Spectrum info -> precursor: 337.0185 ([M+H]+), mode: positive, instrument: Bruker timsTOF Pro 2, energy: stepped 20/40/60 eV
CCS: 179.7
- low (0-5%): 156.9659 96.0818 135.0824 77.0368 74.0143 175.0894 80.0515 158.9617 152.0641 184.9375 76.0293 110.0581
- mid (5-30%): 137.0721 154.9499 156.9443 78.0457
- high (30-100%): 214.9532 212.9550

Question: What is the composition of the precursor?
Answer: C14H14BrN2O3+
Question: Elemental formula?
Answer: C14H13BrN2O3
Question: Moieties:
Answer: amide; nitrile; benzene ring; aryl bromide
Question: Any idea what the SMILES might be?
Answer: N#CC1(C(=O)NCc2cc(Br)c3c(c2)OCO3)CCC1
